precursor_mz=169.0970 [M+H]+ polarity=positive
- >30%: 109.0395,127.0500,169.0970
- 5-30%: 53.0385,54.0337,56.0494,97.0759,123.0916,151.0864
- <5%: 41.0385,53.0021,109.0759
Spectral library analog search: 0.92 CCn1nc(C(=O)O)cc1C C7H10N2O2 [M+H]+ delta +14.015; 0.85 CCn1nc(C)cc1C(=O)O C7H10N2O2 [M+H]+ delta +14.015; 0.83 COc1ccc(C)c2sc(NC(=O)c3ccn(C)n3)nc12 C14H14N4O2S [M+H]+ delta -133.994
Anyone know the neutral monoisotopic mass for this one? 168.0899
Deduce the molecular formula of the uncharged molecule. C8H12N2O2
Total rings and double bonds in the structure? 4
Structure, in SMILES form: Cc1cc(C(=O)O)nn1C(C)C
Instrument: Orbitrap ID-X, MSn scans merged into one pseudo-MS2
Energy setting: NCE 20/30/40/60 merged
